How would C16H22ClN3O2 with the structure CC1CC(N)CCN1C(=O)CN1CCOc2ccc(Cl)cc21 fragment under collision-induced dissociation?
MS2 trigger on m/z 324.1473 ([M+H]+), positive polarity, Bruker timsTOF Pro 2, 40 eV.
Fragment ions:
182.037 100 C9H9ClNO+, 154.006 10 C7H5ClNO+
